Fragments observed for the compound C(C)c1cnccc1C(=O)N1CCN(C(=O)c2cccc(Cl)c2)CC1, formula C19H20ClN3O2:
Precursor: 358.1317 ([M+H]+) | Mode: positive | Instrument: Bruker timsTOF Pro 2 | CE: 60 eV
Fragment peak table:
{"MZ": [75.024, 77.040, 78.035, 79.042, 79.055, 80.050, 92.050, 93.058, 106.066, 108.081, 111.000, 117.058, 118.065, 120.082, 131.061, 132.082, 133.077, 134.061, 138.995, 208.053], "intensity": [4, 11, 13, 9, 6, 6, 6, 49, 100, 47, 49, 5, 7, 4, 4, 5, 3, 33, 59, 5]}
